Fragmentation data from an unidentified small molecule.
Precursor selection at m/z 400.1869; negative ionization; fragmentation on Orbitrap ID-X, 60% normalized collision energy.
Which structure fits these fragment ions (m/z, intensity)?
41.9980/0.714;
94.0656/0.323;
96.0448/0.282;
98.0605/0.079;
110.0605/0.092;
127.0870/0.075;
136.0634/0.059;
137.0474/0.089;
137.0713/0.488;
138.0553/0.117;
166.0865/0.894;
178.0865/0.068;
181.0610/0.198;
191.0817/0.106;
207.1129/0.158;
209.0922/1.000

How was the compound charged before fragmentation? [M-H]-. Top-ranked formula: C21H27N3O5. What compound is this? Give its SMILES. CCOC(=O)c1c(C)[nH]c(C(=O)N2CCCC(C(=O)NCc3ccco3)C2)c1C. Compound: ETHYL 5-(3-{[(FURAN-2-YL)METHYL]CARBAMOYL}PIPERIDINE-1-CARBONYL)-2,4-DIMETHYL-1H-PYRROLE-3-CARBOXYLATE.
